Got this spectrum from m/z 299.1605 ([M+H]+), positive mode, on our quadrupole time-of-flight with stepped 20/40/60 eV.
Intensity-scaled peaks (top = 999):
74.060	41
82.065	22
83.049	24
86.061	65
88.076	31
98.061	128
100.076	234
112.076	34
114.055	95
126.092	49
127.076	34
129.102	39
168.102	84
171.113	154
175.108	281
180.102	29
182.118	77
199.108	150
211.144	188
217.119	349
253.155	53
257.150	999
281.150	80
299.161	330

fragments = 257.150 C12H21N2O4+; 217.119 C9H17N2O4+; 211.144 C11H19N2O2+; 175.108 C7H15N2O3+; 100.076 C5H10NO+
formula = C14H22N2O5
smiles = CC(=O)N(CC(=O)O)CC1CN(C(=O)C2CCC2)CCO1
